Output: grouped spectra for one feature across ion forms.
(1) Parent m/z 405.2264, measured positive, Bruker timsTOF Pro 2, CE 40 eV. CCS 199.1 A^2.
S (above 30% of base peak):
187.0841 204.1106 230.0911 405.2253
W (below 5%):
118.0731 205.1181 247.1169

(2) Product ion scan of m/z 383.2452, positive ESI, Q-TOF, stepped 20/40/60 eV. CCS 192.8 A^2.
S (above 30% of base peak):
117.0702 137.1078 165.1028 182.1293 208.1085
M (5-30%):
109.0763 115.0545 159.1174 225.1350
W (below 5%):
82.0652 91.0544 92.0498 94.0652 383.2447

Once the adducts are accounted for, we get 382.2372 from 405.2264 as [M+Na]+, 382.2379 from 383.2452 as [M+H]+.
{"formula": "C22H30N4O2", "fragments": "from the [M+Na]+ precursor, 230.0911 C10H13N3NaO2+; 204.1106 C9H15N3NaO+; 187.0841 C9H12N2NaO+", "smiles": "CCc1n[nH]c(=O)c(CNC(=O)NC2c3ccccc3CCCC2C)c1CC"}
